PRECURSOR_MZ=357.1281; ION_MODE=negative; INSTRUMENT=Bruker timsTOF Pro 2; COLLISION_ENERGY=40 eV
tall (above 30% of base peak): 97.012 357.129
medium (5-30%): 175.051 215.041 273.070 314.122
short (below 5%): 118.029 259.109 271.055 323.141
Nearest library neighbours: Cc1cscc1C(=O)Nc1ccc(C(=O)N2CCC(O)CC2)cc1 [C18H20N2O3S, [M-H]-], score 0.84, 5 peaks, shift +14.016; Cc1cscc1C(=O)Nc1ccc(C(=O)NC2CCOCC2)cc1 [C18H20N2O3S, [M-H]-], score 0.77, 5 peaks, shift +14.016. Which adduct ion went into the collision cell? [M-H]-. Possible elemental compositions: C19H22N2O3S (+0.7 ppm), C16H20F6O2 (-3.8 ppm), C19H25ClF2S (+5.6 ppm), C14H28FO5PS (-7.1 ppm), C15H23F4O3P (+9.2 ppm); 90 CHNOPSFCl formulas within 10 ppm. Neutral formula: C19H22N2O3S. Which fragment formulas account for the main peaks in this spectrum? 314.122 C18H20NO2S-; 273.070 C14H13N2O2S-; 215.041 C12H9NOS-; 175.051 C9H7N2O2-; 97.012 C5H5S-. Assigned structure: Cc1cc(C(=O)Nc2ccc(C(=O)N(C)C3CCOCC3)cc2)cs1.
